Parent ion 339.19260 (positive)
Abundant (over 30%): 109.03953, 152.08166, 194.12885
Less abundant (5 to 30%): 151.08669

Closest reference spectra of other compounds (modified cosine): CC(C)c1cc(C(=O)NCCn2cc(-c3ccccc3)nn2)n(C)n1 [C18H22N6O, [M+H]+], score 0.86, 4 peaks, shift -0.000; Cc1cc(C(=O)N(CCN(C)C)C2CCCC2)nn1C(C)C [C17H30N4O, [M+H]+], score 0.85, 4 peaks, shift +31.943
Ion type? [M+H]+
Molecular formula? C18H22N6O
Fragment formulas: 194.12885 C10H16N3O+, 152.08166 C7H10N3O+, 151.08669 C8H11N2O+, 109.03953 C5H5N2O+
Which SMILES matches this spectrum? Cc1c(C(=O)NCCn2cc(-c3ccccc3)nn2)cnn1C(C)C
Instrument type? Orbitrap ID-X
CE: merged NCE 15/20/60
